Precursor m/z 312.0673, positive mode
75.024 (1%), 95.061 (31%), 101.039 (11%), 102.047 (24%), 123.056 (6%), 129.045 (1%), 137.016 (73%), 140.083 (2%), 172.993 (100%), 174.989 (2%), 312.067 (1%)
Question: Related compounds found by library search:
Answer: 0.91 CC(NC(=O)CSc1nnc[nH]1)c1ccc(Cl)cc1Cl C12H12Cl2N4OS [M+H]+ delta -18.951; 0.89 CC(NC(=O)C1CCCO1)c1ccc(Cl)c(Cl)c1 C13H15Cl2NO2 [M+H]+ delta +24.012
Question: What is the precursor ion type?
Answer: [M+H]+
Question: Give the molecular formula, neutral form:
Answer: C14H15Cl2N3O
Question: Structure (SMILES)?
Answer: CC(NC(=O)Cc1cnn(C)c1)c1ccc(Cl)cc1Cl
Question: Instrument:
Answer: Bruker timsTOF Pro 2
Question: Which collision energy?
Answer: 40 eV
Question: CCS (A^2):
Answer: 178.8
